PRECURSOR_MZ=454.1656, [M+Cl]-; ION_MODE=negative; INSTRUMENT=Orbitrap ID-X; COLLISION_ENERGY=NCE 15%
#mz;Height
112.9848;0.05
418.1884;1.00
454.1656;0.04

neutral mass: 419.1957
candidate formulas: C23H25N5O3 (+1.1 ppm), C20H26FN5O4 (-1.6 ppm), C14H32Cl2FN7O2 (-4.0 ppm), C14H30N9O2PS (-4.5 ppm); 53 CHNOPSFCl formulas within 5 ppm
formula: C23H25N5O3
fragments: 418.1884 C23H24N5O3-
neutral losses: ClH (hydrogen chloride) to 418.1884
groups: amide; benzene ring; piperidine; pyrazole
smiles: CC(=O)Nc1ccc(NC(=O)Cn2nc(C(=O)N3CCCCC3)c3ccccc32)cc1
name: N-(4-ACETAMIDOPHENYL)-2-[3-(PIPERIDINE-1-CARBONYL)-1H-INDAZOL-1-YL]ACETAMIDE
